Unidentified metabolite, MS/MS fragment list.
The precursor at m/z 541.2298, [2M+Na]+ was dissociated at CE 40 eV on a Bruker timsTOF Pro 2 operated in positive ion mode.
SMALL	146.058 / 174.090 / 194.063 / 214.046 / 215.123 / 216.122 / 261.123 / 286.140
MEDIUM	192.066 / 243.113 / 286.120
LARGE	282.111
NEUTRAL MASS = 259.1208
PRECURSOR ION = C30H34N2NaO6+
FRAGMENTS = 282.111 C15H17NNaO3+; 192.066 C10H10NO3+; 174.090 C9H13NNaO+
FORMULA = C15H17NO3
RDBE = 8
GROUPS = ester; lactam; benzene ring
SMILES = C=C(C)CCOC(=O)C1CC(=O)Nc2ccccc21
